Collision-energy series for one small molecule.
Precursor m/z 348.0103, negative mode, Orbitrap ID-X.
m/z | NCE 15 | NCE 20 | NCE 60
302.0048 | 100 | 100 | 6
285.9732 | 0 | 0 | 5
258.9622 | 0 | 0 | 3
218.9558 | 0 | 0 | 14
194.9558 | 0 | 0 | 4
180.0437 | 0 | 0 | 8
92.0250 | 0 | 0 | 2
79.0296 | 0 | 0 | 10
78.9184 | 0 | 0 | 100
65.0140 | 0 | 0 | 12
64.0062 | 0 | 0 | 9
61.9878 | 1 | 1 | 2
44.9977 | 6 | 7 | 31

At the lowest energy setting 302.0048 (C12H9BrN5-) is the base peak; at the highest, 78.9184 (Br-) is.
Precursor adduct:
[M+HCOO]-
Base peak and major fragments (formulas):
302.0048 C12H9BrN5-, 78.9184 Br-
Formula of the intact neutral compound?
C12H10BrN5
Any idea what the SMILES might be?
CNc1ncnc2c1cnn2-c1cccc(Br)c1
